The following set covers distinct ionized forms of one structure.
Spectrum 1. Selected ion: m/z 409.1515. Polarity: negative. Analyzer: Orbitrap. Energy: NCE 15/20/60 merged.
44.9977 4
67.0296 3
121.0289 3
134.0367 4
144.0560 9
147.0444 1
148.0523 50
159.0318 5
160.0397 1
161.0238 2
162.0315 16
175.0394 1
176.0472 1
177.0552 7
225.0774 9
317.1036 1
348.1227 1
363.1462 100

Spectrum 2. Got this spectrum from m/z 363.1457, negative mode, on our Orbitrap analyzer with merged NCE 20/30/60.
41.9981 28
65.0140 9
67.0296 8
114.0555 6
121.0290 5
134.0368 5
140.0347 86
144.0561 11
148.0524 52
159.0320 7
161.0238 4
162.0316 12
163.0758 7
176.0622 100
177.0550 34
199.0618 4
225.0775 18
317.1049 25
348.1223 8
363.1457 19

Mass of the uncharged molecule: 364.1533 from 409.1515 as [M+HCOO]-; 364.1530 from 363.1457 as [M-H]-.
formula	C20H20N4O3
fragments	from the [M-H]- precursor, 225.0775 C12H9N4O-, 177.0550 C10H9O3-, 144.0561 C8H6N3-, 65.0140 C3HN2-, 41.9981 CNO-
smiles	COc1ccc2c(c1)CC(C(=O)NCc1ccnc(-n3ccnc3)c1)CO2
